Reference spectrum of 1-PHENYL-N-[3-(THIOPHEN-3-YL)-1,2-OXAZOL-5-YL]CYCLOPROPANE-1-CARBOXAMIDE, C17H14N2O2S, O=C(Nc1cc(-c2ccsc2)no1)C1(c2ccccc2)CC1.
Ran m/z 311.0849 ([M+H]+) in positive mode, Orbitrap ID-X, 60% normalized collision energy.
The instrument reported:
big peaks (>30%): m/z 117.069
mid-size peaks (5-30%): m/z 91.054,115.054
small peaks (<5%): m/z 158.976
